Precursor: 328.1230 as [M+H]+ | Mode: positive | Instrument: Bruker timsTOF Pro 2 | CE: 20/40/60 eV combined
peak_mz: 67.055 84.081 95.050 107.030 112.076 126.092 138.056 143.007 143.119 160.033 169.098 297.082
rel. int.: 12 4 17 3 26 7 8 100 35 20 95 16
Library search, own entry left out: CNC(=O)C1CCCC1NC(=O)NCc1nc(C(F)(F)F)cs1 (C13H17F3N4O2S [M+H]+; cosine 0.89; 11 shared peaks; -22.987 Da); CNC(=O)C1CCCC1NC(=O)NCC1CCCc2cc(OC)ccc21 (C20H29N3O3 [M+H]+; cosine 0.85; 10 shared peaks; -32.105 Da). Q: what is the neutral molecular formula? C15H19ClFN3O2. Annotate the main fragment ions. 297.082 C14H15ClFN2O2+; 169.098 C8H13N2O2+; 160.033 C7H8ClFN+; 143.119 C7H15N2O+; 143.007 C7H5ClF+; 138.056 C7H8NO2+; 112.076 C6H10NO+; 67.055 C5H7+. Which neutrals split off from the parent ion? CH5N (methylamine) to 297.082. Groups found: amide; urea; benzene ring; aryl fluoride; aryl chloride. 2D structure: C1CCC(C(=O)NC)C1NC(=O)NCc1ccc(Cl)cc1F. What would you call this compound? 2-({[(4-chloro-2-fluorophenyl)methyl]carbamoyl}amino)-N-methylcyclopentane-1-carboxamide.
